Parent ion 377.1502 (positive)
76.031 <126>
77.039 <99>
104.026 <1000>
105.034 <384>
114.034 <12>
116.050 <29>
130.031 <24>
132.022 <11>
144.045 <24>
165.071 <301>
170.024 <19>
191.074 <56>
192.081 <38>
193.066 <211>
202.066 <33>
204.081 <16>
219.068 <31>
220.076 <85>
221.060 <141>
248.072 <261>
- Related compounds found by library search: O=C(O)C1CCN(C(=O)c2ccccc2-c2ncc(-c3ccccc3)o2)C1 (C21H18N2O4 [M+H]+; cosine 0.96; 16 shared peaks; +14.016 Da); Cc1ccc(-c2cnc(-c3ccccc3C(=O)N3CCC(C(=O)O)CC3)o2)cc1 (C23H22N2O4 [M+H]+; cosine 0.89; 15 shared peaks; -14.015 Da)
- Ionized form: [M+H]+
- Neutral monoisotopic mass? 376.1423
- Assigned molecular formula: C22H20N2O4
- Assign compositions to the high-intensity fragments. 248.072 C16H10NO2+, 220.076 C15H10NO+, 192.081 C14H10N+, 191.074 C14H9N+, 105.034 C7H5O+, 104.026 C7H4O+, 77.039 C6H5+, 76.031 C6H4+
- Diagnostic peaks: 105.034 = benzoyl, 77.039 = phenyl
- Annotation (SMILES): O=C(O)C1CCN(C(=O)c2ccccc2-c2ncc(-c3ccccc3)o2)CC1
- Instrument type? Bruker timsTOF Pro 2
- CE: 60 eV
- Collision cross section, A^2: 191.3
